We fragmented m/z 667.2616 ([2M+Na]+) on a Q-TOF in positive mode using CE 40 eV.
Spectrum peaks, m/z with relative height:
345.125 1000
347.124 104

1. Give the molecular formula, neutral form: C16H22N2O3S
2. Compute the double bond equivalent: 7
